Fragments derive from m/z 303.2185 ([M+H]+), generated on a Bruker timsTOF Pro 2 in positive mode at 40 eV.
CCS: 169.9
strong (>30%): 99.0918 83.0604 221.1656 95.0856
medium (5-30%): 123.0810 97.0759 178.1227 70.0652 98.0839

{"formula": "C17H26N4O", "smiles": "CN1CCN(C(=O)CC2=CCCCC2)CC1c1nccn1C"}
